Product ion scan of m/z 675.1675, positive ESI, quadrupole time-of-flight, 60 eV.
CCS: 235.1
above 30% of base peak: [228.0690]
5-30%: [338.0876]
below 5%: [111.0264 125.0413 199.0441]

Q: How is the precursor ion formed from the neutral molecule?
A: [2M+H]+
Q: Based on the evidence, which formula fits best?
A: C16H19NO3S2
Q: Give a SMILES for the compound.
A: CS(=O)(=O)c1cccc(OCCN2CCc3sccc3C2)c1
Q: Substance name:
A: 5-[2-(3-methanesulfonylphenoxy)ethyl]-4H,5H,6H,7H-thieno[3,2-c]pyridine
